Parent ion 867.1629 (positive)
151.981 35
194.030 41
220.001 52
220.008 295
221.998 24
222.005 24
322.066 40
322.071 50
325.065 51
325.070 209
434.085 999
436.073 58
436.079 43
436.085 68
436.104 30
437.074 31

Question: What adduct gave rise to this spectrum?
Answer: [2M+H]+
Question: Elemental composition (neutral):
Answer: C19H19N3O5S2
Question: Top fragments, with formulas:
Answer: 151.981 C6H2NO2S+
Question: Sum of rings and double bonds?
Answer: 12
Question: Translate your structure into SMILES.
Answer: Cc1ccc(S(=O)(=O)N(C)C)cc1NC(=O)c1ccc(NC(=O)c2ccco2)s1
Question: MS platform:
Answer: Bruker timsTOF Pro 2
Question: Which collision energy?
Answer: stepped 20/40/60 eV
Question: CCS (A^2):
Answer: 277.7
